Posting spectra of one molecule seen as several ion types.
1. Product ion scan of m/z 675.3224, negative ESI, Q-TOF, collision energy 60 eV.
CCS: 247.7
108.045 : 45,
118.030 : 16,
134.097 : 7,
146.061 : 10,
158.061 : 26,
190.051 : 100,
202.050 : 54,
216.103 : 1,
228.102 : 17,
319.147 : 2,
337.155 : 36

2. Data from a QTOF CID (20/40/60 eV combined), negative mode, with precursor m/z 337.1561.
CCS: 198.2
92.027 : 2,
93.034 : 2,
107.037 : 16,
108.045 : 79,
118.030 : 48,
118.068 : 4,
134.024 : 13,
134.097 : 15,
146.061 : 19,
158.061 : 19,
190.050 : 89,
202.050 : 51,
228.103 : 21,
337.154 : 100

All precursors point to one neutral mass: 338.1648 from 675.3224 as [2M-H]-, 338.1634 from 337.1561 as [M-H]-.
- Provide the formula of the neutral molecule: C20H22N2O3
- MS2 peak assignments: from the [2M-H]- precursor, 337.155 C20H21N2O3-, 202.050 C11H8NO3-, 190.051 C10H8NO3-, 158.061 C10H8NO-, 108.045 C6H6NO-
- Structure, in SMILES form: CC(C)c1cccc(N2CC(C(=O)Nc3ccccc3O)CC2=O)c1
- So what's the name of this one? N-(2-hydroxyphenyl)-5-oxo-1-[3-(propan-2-yl)phenyl]pyrrolidine-3-carboxamide
